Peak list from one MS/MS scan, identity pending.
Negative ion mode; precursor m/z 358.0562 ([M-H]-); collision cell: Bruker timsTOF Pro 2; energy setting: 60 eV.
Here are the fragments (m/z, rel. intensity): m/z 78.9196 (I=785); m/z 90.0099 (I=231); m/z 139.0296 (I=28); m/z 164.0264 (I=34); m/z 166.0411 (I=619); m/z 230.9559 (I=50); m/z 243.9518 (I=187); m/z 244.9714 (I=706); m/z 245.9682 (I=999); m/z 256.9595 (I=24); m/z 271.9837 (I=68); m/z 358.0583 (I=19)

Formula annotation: C17H18BrN3O
SMILES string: CC1(C)CC(Nc2c(C#N)cnc3c(Br)cccc23)CCO1
Q: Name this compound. 8-bromo-4-[(2,2-dimethyloxan-4-yl)amino]quinoline-3-carbonitrile
